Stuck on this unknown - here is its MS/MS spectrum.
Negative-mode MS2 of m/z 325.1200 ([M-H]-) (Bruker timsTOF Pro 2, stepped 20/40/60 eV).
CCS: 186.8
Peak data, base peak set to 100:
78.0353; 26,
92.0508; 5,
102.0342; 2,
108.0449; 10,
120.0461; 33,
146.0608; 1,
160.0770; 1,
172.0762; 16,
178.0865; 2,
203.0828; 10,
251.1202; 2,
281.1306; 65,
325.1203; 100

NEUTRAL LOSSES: CO2 (carbon dioxide) to 281.1306
FORMULA: C18H18N2O4
SMILES: O=C(O)c1cccc(C(=O)NC2CCCOC2c2ccncc2)c1
